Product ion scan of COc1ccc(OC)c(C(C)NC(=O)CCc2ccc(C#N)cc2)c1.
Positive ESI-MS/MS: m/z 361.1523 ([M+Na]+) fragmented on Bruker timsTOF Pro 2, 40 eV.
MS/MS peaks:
190.0503	100 <C10H8NO3+>
162.0571	22 <C9H8NO2+>
131.0503	9 <C9H7O+>
237.1048	7
106.0642	6
132.0560	6
186.0877	5
171.0920	5 <C11H11N2+>
117.0664	5
131.0466	4 <C7H8NaO+>
201.1032	4 <C12H13N2O+>
